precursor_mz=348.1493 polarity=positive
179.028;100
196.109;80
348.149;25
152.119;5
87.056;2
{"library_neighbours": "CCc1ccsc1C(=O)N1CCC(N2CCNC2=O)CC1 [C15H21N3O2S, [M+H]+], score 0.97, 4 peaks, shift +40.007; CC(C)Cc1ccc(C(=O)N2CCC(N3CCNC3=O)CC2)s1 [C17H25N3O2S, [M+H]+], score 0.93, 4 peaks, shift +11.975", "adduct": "[M+H]+", "candidate_formulas": "C8H23ClFN9OS (+0.4 ppm), C16H21N5O2S (+1.2 ppm), C14H23FN3O4P (+2.9 ppm), C17H22N3O3P (+6.2 ppm), C16H18FN5O3 (+7.7 ppm); 63 CHNOPSFCl formulas within 10 ppm", "formula": "C16H21N5O2S", "precursor_ion": "C16H22N5O2S+", "fragments": "196.109 C9H14N3O2+; 179.028 C8H7N2OS+; 152.119 C8H14N3+", "rdbe": "9", "smiles": "Cc1nn(C)c2sc(C(=O)N3CCC(N4CCNC4=O)CC3)cc12", "instrument": "Bruker timsTOF Pro 2", "collision_energy": "20 eV", "ccs": "180.9"}
